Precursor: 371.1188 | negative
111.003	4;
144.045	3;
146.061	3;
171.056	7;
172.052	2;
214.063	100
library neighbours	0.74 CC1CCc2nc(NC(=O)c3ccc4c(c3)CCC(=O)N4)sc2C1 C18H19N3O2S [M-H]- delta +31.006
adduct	[M-H]-
neutral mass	372.1256
candidate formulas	C18H20N4O3S (+1.2 ppm), C18H17FN4O4 (+7.2 ppm), C16H25ClF3O2P (+7.5 ppm); 110 CHNOPSFCl formulas within 10 ppm
formula	C18H20N4O3S
smiles	O=C1CCc2cc(C(=O)Nc3nc(CN4CCOCC4)cs3)ccc2N1
instrument	Bruker timsTOF Pro 2
collision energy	60 eV
ccs	200.8
